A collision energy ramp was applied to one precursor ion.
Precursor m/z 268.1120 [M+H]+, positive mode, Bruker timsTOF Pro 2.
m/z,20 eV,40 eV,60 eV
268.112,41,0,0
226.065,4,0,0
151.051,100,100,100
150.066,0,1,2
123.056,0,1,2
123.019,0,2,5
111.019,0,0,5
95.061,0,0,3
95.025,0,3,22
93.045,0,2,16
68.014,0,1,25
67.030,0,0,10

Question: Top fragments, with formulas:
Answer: 151.051 C7H7N2O2+; 95.025 C4H3N2O+; 93.045 C5H5N2+; 68.014 C3H2NO+; 67.030 C3H3N2+
Question: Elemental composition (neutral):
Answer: C12H17N3O2S
Question: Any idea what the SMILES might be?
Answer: CC1CSCCN1C(=O)c1cc2n(n1)CCCO2
